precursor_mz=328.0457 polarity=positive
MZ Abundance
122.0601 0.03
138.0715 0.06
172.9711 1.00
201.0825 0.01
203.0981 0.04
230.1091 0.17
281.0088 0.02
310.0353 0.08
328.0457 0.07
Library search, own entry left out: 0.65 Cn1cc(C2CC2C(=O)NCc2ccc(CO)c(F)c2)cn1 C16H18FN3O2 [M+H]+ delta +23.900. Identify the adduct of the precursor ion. [M+H]+. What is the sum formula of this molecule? C13H15BrFN3O. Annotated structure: Cn1ncc(Br)c1CNCC(O)c1ccccc1F. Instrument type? Orbitrap ID-X. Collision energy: 15% (normalized).
